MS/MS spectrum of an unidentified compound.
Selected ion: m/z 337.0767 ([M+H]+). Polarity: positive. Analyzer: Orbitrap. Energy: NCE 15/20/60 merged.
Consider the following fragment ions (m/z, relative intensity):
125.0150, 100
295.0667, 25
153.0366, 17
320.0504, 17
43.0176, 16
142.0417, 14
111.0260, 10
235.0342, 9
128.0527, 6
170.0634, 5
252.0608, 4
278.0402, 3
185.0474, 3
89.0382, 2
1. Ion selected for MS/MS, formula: C16H18ClN2O2S+
2. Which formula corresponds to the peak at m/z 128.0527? C6H10NS+
3. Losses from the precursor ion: H3N (ammonia) to 320.0504
4. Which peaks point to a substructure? 125.0150 = chlorobenzyl
5. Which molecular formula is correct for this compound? C16H17ClN2O2S
6. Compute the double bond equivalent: 9
7. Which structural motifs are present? ketone; urea; benzene ring; thiophene; aryl chloride
8. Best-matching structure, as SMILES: CC(=O)c1ccc(CCNC(=O)NCc2ccc(Cl)cc2)s1
